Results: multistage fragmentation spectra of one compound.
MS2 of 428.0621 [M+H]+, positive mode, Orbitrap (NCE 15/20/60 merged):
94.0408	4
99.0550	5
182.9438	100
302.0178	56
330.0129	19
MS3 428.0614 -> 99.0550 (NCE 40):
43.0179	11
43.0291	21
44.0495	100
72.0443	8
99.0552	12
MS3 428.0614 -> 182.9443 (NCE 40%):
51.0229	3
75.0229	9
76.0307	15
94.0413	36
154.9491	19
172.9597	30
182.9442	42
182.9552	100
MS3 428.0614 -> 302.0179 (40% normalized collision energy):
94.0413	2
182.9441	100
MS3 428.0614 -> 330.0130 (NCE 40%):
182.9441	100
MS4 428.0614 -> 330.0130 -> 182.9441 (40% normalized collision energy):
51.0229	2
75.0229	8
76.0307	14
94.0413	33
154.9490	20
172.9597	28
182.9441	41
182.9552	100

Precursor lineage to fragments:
C20H19BrN3O3+ -(C16H12BrNO2)-> C4H7N2O+
C20H19BrN3O3+ -(C13H15N3O2)-> C7H4BrO+
C20H19BrN3O3+ -(C5H6N2O2)-> C15H13BrNO+
C20H19BrN3O3+ -(C4H6N2O)-> C16H13BrNO2+ -(C9H9NO)-> C7H4BrO+
Formula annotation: C20H18BrN3O3. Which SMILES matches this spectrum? c1c(NC(=O)C(Cc2ccccc2)NC(=O)c2ccccc2Br)noc1C.
